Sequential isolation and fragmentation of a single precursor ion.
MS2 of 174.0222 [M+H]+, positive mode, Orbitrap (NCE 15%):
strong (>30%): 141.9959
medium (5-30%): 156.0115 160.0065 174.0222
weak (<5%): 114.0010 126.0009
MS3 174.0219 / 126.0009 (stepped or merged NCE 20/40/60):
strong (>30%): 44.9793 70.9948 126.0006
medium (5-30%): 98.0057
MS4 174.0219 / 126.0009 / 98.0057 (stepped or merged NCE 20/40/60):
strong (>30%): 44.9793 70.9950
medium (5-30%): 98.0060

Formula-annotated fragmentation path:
C6H8NO3S+, minus CH4O2 gives C5H4NOS+, minus CO gives C4H4NS+
Neutral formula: C6H7NO3S
Which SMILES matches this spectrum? COCc1ncsc1C(=O)O
What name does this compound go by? 4-(methoxymethyl)-1,3-thiazole-5-carboxylic acid
